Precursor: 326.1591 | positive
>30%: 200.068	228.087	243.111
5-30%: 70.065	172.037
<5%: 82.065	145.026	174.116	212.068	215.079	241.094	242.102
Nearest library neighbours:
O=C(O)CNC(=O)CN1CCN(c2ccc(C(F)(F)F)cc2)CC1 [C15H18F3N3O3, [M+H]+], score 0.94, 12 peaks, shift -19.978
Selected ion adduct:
[M+H]+
Formulas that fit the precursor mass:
C10H24N5O5P (+1.0 ppm), C15H18F3N5 (+1.2 ppm), C12H19F4N5O (-2.3 ppm), C9H23N7O4S (-4.3 ppm); 30 CHNOPSFCl formulas within 10 ppm
Candidate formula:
C15H18F3N5
Please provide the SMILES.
Cn1cnnc1CN1CCN(c2ccc(C(F)(F)F)cc2)CC1
Instrument:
Bruker timsTOF Pro 2
Collision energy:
40 eV
CCS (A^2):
170.9
